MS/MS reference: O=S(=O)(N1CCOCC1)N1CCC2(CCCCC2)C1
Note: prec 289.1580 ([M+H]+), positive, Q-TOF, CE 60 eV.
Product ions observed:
67.0552   23 C5H7+
77.0393   55 C6H5+
79.0551   100 C6H7+
80.0495   6 C5H6N+
81.0706   93 C6H9+
82.0658   48 C5H8N+
84.0453   10 C4H6NO+
86.0609   58 C4H8NO+
91.0546   29 C7H7+
93.0708   36 C7H9+
94.0654   9 C6H8N+
95.0863   34 C7H11+
96.0810   35 C6H10N+
105.0703   8 C8H9+
107.0868   16 C8H11+
108.0812   10 C7H10N+
109.1017   44 C8H13+
110.0971   33 C7H12N+
136.1134   14 C9H14N+
138.1286   57 C9H16N+
